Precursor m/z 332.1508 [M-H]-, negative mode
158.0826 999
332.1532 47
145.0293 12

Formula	C18H23NO5
Smiles	O=C(O)CN(C(=O)Cc1ccc2c(c1)CCCO2)C1CCOCC1
Name	2-[2-(3,4-dihydro-2H-1-benzopyran-6-yl)-N-(oxan-4-yl)acetamido]acetic acid
Instrument	Bruker timsTOF Pro 2
Collision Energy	stepped 20/40/60 eV
Ccs	188.0
